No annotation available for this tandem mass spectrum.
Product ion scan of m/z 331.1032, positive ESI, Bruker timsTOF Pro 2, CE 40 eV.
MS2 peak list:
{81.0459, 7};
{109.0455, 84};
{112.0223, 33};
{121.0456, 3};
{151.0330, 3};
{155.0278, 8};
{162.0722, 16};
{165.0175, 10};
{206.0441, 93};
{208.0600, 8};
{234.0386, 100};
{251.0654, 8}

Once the [M+H]+ adduct is accounted for, M = 331.1032 - 1.0073 = 330.0959 Da.
Accurate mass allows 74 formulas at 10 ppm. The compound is C16H15FN4OS (+2.6 ppm, 11 rings plus double bonds).
Assigned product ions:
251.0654 C12H12FN2OS+, loss of C4H4N2
234.0386 C12H9FNOS+, loss of C4H7N3
208.0600 C11H11FNS+, loss of C5H5N3O
206.0441 C11H9FNS+, loss of C5H7N3O
155.0278 C6H7N2OS+, loss of C10H9FN2
151.0330 C7H7N2S+, loss of C9H9FN2O
109.0455 C7H6F+, loss of C9H10N4OS; fluorobenzyl
Fragment-to-structure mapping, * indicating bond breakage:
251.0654 *NC(=O)c1sc(Cc2ccc(F)cc2)nc1C
234.0386 *C(=O)c1sc(Cc2ccc(F)cc2)nc1C
208.0600 *c1sc(Cc2ccc(F)cc2)nc1C
206.0441 *c1sc(Cc2ccc(F)cc2)nc1C
Spectrum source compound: Cc1nc(Cc2ccc(F)cc2)sc1C(=O)NCc1cc[nH]n1, C16H15FN4OS.
